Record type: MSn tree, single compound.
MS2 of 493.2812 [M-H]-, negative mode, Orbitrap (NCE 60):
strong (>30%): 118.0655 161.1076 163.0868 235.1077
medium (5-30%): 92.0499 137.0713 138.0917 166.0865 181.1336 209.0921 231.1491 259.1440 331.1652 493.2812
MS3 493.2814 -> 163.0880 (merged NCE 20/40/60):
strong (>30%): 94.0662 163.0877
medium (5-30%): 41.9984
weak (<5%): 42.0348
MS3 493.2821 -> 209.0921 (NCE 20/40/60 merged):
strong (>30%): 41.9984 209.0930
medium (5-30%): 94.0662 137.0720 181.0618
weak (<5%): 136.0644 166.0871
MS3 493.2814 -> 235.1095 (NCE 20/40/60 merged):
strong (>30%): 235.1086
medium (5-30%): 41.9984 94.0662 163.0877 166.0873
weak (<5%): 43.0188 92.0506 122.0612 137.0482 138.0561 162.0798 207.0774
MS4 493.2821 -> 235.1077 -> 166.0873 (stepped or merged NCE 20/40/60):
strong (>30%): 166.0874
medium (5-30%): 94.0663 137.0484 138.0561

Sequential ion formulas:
C28H37N4O4- -(C19H26N2O3)-> C9H11N2O-
C28H37N4O4- -(C18H24N2O)-> C10H13N2O3-
C28H37N4O4- -(C16H22N2O)-> C12H15N2O3- -(C3H3NO)-> C9H12NO2-
Formula: C28H38N4O4
Smiles: CCOC(=O)c1c(C)[nH]c(C(=O)N2CCC(C(C)C(=O)N3CCN(c4ccccc4)CC3)CC2)c1C
